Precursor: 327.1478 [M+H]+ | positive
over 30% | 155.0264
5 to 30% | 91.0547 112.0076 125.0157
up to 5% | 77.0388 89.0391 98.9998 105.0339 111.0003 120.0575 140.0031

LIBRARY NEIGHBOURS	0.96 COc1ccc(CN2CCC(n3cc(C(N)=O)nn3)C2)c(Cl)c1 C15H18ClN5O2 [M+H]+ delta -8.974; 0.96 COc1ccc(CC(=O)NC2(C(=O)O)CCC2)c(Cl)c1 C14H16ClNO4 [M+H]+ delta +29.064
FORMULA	C16H23ClN2O3
DIAGNOSTIC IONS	125.0157 = chlorobenzyl, 91.0547 = benzyl/tropylium, 77.0388 = phenyl
SMILES	CNC(=O)C1(COC)CCCN1Cc1ccc(OC)cc1Cl
INSTRUMENT	Bruker timsTOF Pro 2
COLLISION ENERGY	60 eV
CCS	174.8
